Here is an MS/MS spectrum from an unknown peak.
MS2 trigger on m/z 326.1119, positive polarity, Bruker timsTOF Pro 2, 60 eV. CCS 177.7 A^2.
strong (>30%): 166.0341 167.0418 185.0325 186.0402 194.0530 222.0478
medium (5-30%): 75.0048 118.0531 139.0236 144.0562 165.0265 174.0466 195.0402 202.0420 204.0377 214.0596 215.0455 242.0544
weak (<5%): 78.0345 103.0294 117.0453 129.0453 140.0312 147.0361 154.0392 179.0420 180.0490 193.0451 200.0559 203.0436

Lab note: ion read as [M+H]+, so M = 326.1119 - 1.0073 = 325.1046 Da.
Taking C15H14F3N3O2 from the 60 candidates at 10 ppm (+2.5 ppm error, RDBE 9).
Main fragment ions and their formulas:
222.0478 C10H6F2N3O+, loss of C5H9FO
194.0530 C9H6F2N3+, loss of C6H9FO2
186.0402 C8H5F3N2+, loss of C7H10NO2
185.0325 C8H4F3N2+, loss of C7H11NO2
167.0418 C8H5F2N2+, loss of C7H10FNO2
166.0341 C8H4F2N2+, loss of C7H11FNO2
118.0531 C7H6N2+, loss of C8H9F3NO2
Bond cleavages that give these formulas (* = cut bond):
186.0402 *c1ccc2nc(C(F)(F)F)cn2c1
185.0325 *c1ccc2nc(C(F)(F)F)cn2c1
118.0531 *c1ccc2nc(*)cn2c1
The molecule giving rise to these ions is O=C(c1ccc2nc(C(F)(F)F)cn2c1)N1CC2(CCCO2)C1 (C15H14F3N3O2).
